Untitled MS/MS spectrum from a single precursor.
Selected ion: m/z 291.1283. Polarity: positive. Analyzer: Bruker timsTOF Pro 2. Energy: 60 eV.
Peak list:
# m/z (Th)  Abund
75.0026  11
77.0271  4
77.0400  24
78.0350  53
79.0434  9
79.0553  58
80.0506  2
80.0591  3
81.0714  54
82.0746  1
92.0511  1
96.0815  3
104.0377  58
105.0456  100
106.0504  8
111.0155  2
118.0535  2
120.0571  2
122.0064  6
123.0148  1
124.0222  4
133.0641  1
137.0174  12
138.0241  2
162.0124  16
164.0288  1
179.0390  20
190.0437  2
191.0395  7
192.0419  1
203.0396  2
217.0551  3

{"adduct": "[M+H]+", "formula": "C14H18N4OS", "smiles": "COC1CCCCC1Nc1nnc(-c2ccccn2)s1"}
